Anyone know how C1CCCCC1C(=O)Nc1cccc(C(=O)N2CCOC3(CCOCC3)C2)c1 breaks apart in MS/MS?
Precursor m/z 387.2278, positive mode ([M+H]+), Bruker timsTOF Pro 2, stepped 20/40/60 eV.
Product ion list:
intense (30-100%): 387.2292 [C22H31N2O4+] 230.1186 [C14H16NO2+]
moderate (5-30%): 291.1714 [C16H23N2O3+] 83.0869 [C6H11+]
faint (0-5%): 277.1551 [C15H21N2O3+] 274.1473 [C16H20NO3+] 273.1616 [C16H21N2O2+] 202.1233 [C13H16NO+] 120.0453 [C7H6NO+] 111.0815 [C7H11O+] 92.0506 [C6H6N+]
CCS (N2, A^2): 202.5
